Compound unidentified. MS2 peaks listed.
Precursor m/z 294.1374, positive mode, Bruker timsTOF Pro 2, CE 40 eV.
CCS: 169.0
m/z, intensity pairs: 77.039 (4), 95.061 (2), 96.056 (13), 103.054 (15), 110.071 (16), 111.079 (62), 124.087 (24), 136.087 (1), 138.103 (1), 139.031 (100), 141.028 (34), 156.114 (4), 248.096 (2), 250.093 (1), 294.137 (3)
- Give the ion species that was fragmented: [M+H]+
- State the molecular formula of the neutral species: C15H20ClN3O
- 2D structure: Cc1ccc(CNc2c(C)c(C)nn2CCO)cc1Cl
- Substance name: 2-(5-{[(3-chloro-4-methylphenyl)methyl]amino}-3,4-dimethyl-1H-pyrazol-1-yl)ethan-1-ol
